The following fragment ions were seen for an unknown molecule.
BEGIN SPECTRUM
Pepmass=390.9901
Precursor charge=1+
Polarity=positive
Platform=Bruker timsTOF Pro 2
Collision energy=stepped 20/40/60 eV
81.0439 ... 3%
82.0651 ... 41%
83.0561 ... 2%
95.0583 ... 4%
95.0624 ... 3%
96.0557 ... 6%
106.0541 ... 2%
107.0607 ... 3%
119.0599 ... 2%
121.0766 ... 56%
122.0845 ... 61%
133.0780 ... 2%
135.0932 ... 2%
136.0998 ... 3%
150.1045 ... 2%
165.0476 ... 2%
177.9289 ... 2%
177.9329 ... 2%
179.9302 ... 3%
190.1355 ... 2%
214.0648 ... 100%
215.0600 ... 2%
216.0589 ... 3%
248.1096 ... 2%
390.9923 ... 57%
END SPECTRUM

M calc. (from [M+H]+): 390.9901 - 1.0073 = 389.9828 Da
The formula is C12H15BrN4O2S2 (+2.2 ppm, RDBE 7).
Consistent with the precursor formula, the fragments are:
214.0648 C8H12N3O2S+, loss of C4H4BrNS
122.0845 C7H10N2+, loss of C5H6BrN2O2S2
121.0766 C7H9N2+, loss of C5H7BrN2O2S2
107.0607 C6H7N2+, loss of C6H9BrN2O2S2
82.0651 C5H8N+, loss of C7H8BrN3O2S2
All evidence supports C12H15BrN4O2S2 with the connectivity Cc1nc(S(=O)(=O)NCC2CCc3nccn3C2)sc1Br.
